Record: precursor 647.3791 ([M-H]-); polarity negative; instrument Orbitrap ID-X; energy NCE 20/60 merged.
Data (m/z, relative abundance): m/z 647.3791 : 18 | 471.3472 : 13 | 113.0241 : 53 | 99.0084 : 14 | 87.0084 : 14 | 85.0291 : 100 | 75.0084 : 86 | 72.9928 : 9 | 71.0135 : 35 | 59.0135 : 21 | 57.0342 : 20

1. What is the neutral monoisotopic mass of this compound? 648.3873
2. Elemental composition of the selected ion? C36H55O10-
3. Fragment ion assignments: 113.0241 C5H5O3-; 99.0084 C4H3O3-; 87.0084 C3H3O3-; 85.0291 C4H5O2-; 75.0084 C2H3O3-; 71.0135 C3H3O2-; 59.0135 C2H3O2-; 57.0342 C3H5O-
4. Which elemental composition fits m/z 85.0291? C4H5O2-
5. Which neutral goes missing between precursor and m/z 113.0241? C31H50O7
6. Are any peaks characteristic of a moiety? 113.0241 = hexuronic-acid or hexose ring fragment; 59.0135 = acetate or sugar cross-ring ion
7. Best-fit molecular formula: C36H56O10
8. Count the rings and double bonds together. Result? 9
9. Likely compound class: Lipids and lipid-like molecules > Prenol lipids > Terpene glycosides
10. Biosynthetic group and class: Terpenoids > Triterpenoids > Oleanane triterpenoids
11. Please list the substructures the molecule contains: carboxylic acid, alcohol, glycoside
12. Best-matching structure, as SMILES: CC1(C)CCC2(C(=O)O)CCC3(C)C(=CCC4C5(C)CCC(OC6OC(C(=O)O)C(O)C(O)C6O)C(C)(CO)C5CCC43C)C2C1
13. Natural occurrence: Hedera taurica, Hedera helix, Hedera canariensis and others
